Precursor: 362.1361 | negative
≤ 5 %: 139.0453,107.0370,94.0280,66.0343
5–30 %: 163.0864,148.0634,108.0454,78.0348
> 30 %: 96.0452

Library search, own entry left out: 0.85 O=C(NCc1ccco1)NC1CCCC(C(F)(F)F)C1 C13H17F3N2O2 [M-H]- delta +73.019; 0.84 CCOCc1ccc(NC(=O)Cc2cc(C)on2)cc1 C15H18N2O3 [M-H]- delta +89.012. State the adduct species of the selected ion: [M+HCOO]-. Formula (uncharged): C16H19N3O4. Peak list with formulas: 163.0864 C9H11N2O-, 108.0454 C6H6NO-, 96.0452 C5H6NO-, 78.0348 C5H4N-. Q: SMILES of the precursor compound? COc1ccc(C2OCCC2NC(=O)NCc2ccco2)cn1. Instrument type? Bruker timsTOF Pro 2. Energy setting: 40 eV. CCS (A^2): 189.9.
